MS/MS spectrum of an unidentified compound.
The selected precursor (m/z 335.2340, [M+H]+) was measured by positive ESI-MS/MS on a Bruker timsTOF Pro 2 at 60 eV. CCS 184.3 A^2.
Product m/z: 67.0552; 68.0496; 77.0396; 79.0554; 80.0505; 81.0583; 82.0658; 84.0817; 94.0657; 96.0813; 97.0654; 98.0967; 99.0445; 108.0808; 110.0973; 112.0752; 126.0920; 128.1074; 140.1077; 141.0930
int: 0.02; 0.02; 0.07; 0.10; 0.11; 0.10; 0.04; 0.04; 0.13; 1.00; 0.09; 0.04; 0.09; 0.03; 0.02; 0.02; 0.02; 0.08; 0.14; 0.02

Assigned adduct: [M+H]+. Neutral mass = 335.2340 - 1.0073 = 334.2267 Da.
For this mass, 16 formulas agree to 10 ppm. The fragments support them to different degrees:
C19H30N2O3 +3.2 ppm, 98%
C13H31N6O2P +6.3 ppm, 96%
C12H27FN8O2 +7.8 ppm, 99%
Result: C19H30N2O3 (+3.2 ppm, RDBE 6). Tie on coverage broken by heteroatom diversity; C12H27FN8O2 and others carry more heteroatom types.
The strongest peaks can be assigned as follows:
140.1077 C8H14NO+, loss of C11H17NO2
99.0445 C5H7O2+, loss of C14H24N2O
96.0813 C6H10N+, loss of C13H21NO3
94.0657 C6H8N+, loss of C13H23NO3
81.0583 C5H7N+, loss of C14H24NO3
80.0505 C5H6N+, loss of C14H25NO3
79.0554 C6H7+, loss of C13H24N2O3
Everything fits rac-1-{4-[(1R,2R)-2-ethylcyclopropanecarbonyl]-1-oxa-4,9-diazaspiro[5.5]undecan-9-yl}pent-4-en-1-one, C19H30N2O3, SMILES C=CCCC(=O)N1CCC2(CC1)CN(C(=O)C1CC1CC)CCO2.
